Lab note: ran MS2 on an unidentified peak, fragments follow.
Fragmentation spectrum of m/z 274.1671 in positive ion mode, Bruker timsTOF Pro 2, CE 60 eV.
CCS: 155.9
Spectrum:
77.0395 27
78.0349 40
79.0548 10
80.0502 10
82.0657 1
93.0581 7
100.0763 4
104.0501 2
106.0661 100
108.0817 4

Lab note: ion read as [M+H]+, so M = 274.1671 - 1.0073 = 273.1598 Da.
10 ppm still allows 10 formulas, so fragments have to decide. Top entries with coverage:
C11H20FN5O2 -1.0 ppm, 99%
C6H21ClFN9 +2.1 ppm, 54%
C12H24N3O2P -2.9 ppm, 99%
C14H19N5O +3.2 ppm, 100%
C11H23N5OS -9.2 ppm, 99%
The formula C14H19N5O best accounts for the observed fragments, at +3.2 ppm and RDBE 8.
Fragment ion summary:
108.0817 C7H10N+, loss of C7H10N4O
106.0661 C7H8N+, loss of C7H12N4O
100.0763 C5H10NO+, loss of C9H10N4; methylene-morpholinium
93.0581 C6H7N+, loss of C8H13N4O
80.0502 C5H6N+, loss of C9H14N4O
78.0349 C5H4N+, loss of C9H16N4O
77.0395 C6H5+, loss of C8H15N5O
Substructures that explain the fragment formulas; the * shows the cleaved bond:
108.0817 *C(C)c1cccnc1
106.0661 *C(C)c1cccnc1
100.0763 *CC1CN(*)CCO1
93.0581 *C(*)c1cccnc1
What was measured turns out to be CC(c1cccnc1)N1CCOC(Cn2ccnn2)C1, i.e. C14H19N5O.
